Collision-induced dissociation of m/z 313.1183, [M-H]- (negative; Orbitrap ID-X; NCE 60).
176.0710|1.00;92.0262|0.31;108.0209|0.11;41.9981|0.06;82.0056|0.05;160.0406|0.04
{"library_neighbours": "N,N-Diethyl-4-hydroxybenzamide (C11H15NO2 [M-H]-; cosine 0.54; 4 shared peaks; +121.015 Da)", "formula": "C17H18N2O4", "diagnostic_ions": "41.9981 = cyanate", "groups": "carboxylic acid, amide, benzene ring, pyridine", "smiles": "CC(C)(NC(=O)c1cccc(OCc2cccnc2)c1)C(=O)O"}
